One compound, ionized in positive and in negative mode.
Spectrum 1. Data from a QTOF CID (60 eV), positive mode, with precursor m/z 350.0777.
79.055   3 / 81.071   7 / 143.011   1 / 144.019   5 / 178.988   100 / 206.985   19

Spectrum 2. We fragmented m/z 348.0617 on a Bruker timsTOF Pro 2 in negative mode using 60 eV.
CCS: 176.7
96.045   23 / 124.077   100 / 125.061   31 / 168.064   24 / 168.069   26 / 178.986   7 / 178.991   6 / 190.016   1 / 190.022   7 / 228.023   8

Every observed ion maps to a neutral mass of 349.0704 from 350.0777 as [M+H]+, 349.0690 from 348.0617 as [M-H]-.
- Which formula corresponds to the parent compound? C15H15ClF3NO3
- Which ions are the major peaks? from the [M+H]+ precursor, 178.988 C7H3ClF3+, 81.071 C6H9+
- Deduced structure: O=C(NC1CCC(C(=O)O)CC1)c1cc(Cl)cc(C(F)(F)F)c1
